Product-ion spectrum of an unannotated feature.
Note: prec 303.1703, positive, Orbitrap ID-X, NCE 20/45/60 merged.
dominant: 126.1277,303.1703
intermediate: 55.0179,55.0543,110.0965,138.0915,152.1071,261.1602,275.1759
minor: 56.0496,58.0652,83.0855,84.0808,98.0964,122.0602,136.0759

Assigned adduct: [M+H]+. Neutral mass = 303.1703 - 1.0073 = 302.1630 Da.
Neutral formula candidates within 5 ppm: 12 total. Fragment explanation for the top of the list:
C17H22N2O3 -0.1 ppm, 100%
C10H22N8OS -2.3 ppm, 100%
C12H23ClN6O +2.8 ppm, 95%
C11H23N6O2P +3.4 ppm, 95%
C14H23FN2O4 -3.8 ppm, 90%
Parsimony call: C17H22N2O3 (-0.1 ppm, RDBE 8) beats C10H22N8OS, which covers the fragments equally but needs more heteroatom kinds.
The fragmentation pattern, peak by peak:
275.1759 C16H23N2O2+, loss of carbon monoxide (CO)
152.1071 C9H14NO+, loss of C8H9NO2
138.0915 C8H12NO+, loss of C9H11NO2
126.1277 C8H16N+, loss of C9H7NO3
110.0965 C7H12N+, loss of C10H11NO3
Bond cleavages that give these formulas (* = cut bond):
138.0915 *C(=O)C(*)N1CCC(C)CC1
126.1277 *CC(*)N1CCC(C)CC1
110.0965 *C(*)N1CCC(C)CC1
The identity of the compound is COc1ccc(N2C(=O)CC(N3CCC(C)CC3)C2=O)cc1, formula C17H22N2O3.
